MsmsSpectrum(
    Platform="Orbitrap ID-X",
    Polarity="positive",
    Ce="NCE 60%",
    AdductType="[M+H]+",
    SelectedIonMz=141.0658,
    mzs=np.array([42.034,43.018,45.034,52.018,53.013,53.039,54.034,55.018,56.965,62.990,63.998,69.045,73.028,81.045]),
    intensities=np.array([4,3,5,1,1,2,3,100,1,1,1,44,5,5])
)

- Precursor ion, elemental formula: C6H9N2O2+
- Looking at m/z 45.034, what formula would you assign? C2H5O+
- Based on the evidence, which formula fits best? C6H8N2O2
- Putative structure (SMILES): O=C(O)CCn1cccn1
